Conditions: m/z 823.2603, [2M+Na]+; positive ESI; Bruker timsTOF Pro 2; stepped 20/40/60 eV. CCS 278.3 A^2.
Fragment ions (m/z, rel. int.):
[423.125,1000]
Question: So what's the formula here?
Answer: C20H18F2N4O3
